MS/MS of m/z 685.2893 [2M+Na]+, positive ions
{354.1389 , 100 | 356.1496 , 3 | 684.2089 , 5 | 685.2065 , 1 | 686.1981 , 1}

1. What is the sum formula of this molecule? C18H19F2N3O
2. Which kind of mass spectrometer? Bruker timsTOF Pro 2
3. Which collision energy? 20 eV
4. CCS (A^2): 240.7
